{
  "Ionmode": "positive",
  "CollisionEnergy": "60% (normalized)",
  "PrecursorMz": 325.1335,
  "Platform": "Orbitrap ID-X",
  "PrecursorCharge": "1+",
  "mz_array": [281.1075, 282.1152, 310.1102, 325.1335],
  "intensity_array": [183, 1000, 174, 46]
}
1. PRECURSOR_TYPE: [M+H]+
2. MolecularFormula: C22H16N2O
3. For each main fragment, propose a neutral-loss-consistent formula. 310.1102 C21H14N2O+; 282.1152 C20H14N2+; 281.1075 C20H13N2+
4. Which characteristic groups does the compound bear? methoxy; benzene ring; pyridine; indole
5. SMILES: COc1ccc2[nH]c3c(-c4cccc5ccccc45)nccc3c2c1
